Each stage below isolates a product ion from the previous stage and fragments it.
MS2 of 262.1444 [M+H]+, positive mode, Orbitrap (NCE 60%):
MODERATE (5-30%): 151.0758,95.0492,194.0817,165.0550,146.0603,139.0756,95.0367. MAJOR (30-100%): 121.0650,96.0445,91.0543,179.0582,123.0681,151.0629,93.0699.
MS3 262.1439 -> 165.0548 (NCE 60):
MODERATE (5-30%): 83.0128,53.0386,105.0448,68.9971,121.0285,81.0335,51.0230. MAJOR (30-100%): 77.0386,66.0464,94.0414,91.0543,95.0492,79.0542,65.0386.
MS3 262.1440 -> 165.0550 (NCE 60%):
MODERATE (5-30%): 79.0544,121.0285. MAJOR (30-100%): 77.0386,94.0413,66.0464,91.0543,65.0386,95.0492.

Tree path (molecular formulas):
C15H20NO3+ -(C6H11N)-> C9H9O3+
C15H20NO3+ -(C6H11N)-> C9H9O3+
1. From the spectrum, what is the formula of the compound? C15H19NO3
2. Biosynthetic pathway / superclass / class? Alkaloids > Pseudoalkaloids
3. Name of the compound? Zinnimidine
4. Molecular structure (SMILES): COc1c(C)c(OCC=C(C)C)cc2c1CNC2=O
5. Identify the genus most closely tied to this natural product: Alternaria
